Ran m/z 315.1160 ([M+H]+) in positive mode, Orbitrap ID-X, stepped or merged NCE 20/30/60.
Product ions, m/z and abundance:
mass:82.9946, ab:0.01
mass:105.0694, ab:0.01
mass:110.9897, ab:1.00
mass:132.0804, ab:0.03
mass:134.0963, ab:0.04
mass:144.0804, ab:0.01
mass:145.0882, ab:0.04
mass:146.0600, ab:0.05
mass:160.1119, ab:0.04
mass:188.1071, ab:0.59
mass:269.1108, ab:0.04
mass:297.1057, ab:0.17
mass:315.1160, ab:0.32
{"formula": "C17H18N2O2S", "smiles": "N(C(=O)c1cccs1)C1CCN(c2cc(C)cc(C)c2)C1=O"}
